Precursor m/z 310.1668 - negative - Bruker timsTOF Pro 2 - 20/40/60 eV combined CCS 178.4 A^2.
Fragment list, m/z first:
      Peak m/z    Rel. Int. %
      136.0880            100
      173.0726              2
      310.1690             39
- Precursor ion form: [M-H]-
- So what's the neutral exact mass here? 311.1746
- Possible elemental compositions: C13H26FNO6 (-1.1 ppm), C17H21N5O (-1.7 ppm), C9H22FN7O4 (+7.5 ppm); 18 CHNOPSFCl formulas within 10 ppm
- What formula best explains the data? C17H21N5O
- Peak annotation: 136.0880 C7H10N3-
- Which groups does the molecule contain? lactam; pyridine; pyrimidine
- Translate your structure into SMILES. CCc1nc(C)cc(NC2CC(=O)N(C)C2c2cccnc2)n1
- Name: (4R,5S)-4-[(2-ethyl-6-methylpyrimidin-4-yl)amino]-1-methyl-5-(pyridin-3-yl)pyrrolidin-2-one
